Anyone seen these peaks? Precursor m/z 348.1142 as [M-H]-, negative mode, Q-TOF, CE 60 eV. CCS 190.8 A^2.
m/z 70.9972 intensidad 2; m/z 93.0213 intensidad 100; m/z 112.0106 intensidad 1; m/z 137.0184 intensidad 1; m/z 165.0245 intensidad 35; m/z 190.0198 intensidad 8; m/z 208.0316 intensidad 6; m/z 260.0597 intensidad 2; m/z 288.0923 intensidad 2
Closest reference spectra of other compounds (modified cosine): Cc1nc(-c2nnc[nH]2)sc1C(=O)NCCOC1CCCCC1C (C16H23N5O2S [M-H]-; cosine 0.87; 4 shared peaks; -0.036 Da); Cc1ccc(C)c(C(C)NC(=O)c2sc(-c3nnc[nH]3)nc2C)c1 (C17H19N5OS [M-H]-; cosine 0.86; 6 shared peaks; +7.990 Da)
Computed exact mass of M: 349.1209
Candidate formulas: C15H19N5O3S (+1.8 ppm), C16H12FN9 (+4.3 ppm), C8H19F3N7O3P (-7.0 ppm); 80 CHNOPSFCl formulas within 10 ppm
Elemental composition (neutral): C15H19N5O3S
Note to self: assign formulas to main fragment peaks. 208.0316 C7H6N5OS-, 190.0198 C7H4N5S-, 165.0245 C6H5N4S-
Structural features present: ester, amide, methoxy, thiazole
Elucidated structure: [nH]1cnnc1-c1nc(C)c(C(=O)NC2(C(=O)OC)CCCCC2)s1
Annotated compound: methyl 1-[4-methyl-2-(4H-1,2,4-triazol-3-yl)-1,3-thiazole-5-amido]cyclohexane-1-carboxylate
